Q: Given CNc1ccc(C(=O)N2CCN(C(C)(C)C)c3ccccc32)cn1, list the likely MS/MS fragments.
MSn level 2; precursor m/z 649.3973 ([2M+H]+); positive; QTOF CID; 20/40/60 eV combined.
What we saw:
<pre>
135.0554[136]
269.1381[92]
325.2025[1000]
</pre>
